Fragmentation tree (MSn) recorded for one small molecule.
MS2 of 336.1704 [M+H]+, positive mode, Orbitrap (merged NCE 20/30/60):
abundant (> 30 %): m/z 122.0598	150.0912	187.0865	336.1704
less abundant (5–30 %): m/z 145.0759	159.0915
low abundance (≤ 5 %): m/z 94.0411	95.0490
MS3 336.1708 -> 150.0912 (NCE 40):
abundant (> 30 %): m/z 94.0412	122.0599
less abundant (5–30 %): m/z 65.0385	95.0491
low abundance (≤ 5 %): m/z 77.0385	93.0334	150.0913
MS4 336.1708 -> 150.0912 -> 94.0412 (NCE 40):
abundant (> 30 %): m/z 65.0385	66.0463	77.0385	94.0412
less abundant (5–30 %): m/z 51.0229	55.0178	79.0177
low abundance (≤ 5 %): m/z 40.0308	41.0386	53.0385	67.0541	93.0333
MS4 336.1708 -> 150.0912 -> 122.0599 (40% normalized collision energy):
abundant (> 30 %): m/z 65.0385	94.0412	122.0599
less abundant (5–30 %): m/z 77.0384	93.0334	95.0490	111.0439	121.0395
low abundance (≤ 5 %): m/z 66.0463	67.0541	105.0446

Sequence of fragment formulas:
C20H22N3O2+ -(C11H10N2O)-> C9H12NO+ -(C3H6N)-> C6H6O+
C20H22N3O2+ -(C11H10N2O)-> C9H12NO+ -(C2H4)-> C7H8NO+
Q: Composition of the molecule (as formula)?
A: C20H21N3O2
Q: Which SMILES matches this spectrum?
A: CCOc1ccc(N2CC(c3nc4ccc(C)cc4[nH]3)CC2=O)cc1
